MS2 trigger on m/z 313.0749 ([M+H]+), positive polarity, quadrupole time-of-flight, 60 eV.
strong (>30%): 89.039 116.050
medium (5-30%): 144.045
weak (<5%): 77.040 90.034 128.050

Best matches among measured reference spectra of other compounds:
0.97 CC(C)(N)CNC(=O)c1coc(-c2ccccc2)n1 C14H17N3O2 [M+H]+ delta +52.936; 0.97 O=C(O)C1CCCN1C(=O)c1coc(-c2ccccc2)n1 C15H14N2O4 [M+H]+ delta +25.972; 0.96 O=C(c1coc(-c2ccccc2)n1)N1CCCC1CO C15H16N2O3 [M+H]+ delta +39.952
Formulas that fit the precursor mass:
C17H13ClN2O2 (+3.4 ppm), C12H10F6N2O (-6.8 ppm), C9H16F4O5S (+6.9 ppm); 73 CHNOPSFCl formulas within 10 ppm
Which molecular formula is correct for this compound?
C17H13ClN2O2
Write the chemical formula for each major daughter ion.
144.045 C9H6NO+; 116.050 C8H6N+; 89.039 C7H5+
Which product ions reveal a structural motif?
77.040 = phenyl
Give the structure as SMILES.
Cc1ccc(NC(=O)c2coc(-c3ccccc3)n2)c(Cl)c1
